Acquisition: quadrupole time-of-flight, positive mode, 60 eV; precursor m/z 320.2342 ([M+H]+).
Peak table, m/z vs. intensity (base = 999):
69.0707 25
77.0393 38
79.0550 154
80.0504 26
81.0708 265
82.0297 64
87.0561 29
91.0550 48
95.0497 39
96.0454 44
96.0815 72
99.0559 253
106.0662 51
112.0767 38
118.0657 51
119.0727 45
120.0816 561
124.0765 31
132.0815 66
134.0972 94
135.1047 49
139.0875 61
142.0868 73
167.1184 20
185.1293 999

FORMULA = C18H29N3O2
SMILES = CCN(CCNC(=O)N1CC(C)C(CO)C1)c1ccccc1C
